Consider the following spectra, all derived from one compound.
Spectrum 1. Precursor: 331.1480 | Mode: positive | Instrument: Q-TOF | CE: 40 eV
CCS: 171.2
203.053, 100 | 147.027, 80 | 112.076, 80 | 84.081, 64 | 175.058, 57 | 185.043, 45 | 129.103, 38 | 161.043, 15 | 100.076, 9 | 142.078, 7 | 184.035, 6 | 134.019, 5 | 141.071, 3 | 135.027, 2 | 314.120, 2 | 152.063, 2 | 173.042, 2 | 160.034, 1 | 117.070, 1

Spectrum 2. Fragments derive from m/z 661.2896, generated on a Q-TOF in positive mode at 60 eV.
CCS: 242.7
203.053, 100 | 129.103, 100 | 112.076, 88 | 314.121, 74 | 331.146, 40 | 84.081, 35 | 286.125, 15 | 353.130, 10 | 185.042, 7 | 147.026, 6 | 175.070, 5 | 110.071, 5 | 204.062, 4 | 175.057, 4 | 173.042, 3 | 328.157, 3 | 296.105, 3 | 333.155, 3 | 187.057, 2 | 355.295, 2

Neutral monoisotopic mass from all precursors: 330.1407 from 331.1480 as [M+H]+, 330.1412 from 661.2896 as [2M+H]+.
What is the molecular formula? C18H22N2O2S. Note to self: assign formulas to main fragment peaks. from the [M+H]+ precursor, 203.053 C12H11OS+, 175.058 C11H11S+, 147.027 C9H7S+, 112.076 C6H10NO+, 84.081 C5H10N+. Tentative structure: NC(=O)C1CCCN(C(=O)CCCc2csc3ccccc23)C1.
